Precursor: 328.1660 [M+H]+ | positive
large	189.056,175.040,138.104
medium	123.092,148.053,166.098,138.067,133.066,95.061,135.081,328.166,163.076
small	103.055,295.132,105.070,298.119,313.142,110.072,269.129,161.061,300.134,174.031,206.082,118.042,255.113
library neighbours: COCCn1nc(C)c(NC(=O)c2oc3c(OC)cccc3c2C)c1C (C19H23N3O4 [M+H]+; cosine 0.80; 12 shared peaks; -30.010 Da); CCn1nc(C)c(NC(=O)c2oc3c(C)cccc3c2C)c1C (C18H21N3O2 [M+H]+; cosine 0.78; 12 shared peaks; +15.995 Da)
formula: C18H21N3O3
fragments: 189.056 C11H9O3+; 175.040 C10H7O3+; 148.053 C7H6N3O+; 138.104 C7H12N3+; 123.092 C7H11N2+
groups: amide; methoxy; benzene ring; furan; pyrazole
smiles: c1(C)c(NC(=O)c2oc3c(OC)cccc3c2C)c(C)nn1CC
name: N-(1-ethyl-3,5-dimethyl-1H-pyrazol-4-yl)-7-methoxy-3-methyl-1-benzofuran-2-carboxamide
instrument: Bruker timsTOF Pro 2
collision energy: 40 eV
ccs: 187.8
